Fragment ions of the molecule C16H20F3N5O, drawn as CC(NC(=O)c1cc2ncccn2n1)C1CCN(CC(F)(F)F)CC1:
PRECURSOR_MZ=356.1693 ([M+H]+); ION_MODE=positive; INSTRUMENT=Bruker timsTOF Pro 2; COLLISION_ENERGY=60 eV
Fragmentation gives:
strong (>30%): 110.0216 112.0376 126.0532 138.0533 146.0357
medium (5-30%): 83.0105 91.0308 92.0311 118.0405 194.1161
weak (<5%): 76.0559 164.0697
